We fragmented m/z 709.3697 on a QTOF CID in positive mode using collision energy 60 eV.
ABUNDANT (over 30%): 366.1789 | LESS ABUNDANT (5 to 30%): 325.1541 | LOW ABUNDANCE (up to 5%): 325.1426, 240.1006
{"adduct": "[2M+Na]+", "formula": "C19H25N3O3", "fragments": "366.1789 C19H25N3NaO3+; 325.1541 C19H21N2O3+", "smiles": "N(CC(=O)N(C)c1c(C)noc1C)C(=O)c1ccc(C(C)(C)C)cc1"}
